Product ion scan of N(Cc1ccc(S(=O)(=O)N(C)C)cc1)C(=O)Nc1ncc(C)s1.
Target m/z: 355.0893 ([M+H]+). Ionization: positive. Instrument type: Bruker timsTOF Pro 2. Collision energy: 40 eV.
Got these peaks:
+++ [above 30% of base peak]:
115.0335
++ [5-30%]:
134.0973 / 141.0126 / 73.0116 / 88.0224
Ion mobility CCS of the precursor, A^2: 176.8
